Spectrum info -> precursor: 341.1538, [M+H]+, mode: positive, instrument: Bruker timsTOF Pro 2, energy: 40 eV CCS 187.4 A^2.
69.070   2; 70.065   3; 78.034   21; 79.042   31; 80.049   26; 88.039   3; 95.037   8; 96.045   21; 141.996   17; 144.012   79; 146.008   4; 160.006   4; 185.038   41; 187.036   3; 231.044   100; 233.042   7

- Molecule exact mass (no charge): 340.1457
- Candidate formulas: C16H21F5O2 (+1.0 ppm), C16H24N2O4S (+2.5 ppm), C15H26ClFO5 (+3.7 ppm), C14H26FO6P (+4.2 ppm), C11H22F2N6O2S (-8.2 ppm); 59 CHNOPSFCl formulas within 10 ppm
- Which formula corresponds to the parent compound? C16H24N2O4S
- Annotated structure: CN(CC(=O)OC1CCCCCCC1)S(=O)(=O)c1cccnc1
